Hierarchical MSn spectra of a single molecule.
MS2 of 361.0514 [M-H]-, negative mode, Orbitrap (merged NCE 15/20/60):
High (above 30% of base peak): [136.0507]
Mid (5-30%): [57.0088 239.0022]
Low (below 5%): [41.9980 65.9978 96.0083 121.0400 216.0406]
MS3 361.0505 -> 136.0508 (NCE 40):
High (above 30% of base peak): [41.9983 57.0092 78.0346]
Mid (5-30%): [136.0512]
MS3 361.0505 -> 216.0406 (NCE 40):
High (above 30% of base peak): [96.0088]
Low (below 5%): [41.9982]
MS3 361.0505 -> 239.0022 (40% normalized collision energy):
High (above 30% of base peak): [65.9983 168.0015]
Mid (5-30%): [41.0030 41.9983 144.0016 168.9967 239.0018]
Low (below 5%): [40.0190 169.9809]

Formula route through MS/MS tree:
C16H11ClFN4O3- -(C10H5ClFNO2)-> C6H6N3O-
C16H11ClFN4O3- -(C6H5ClFN)-> C10H6N3O3-
- Suggest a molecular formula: C16H12ClFN4O3
- Annotated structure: O=C1CC(NNC(=O)c2ccncc2)C(=O)N1c1ccc(F)c(Cl)c1
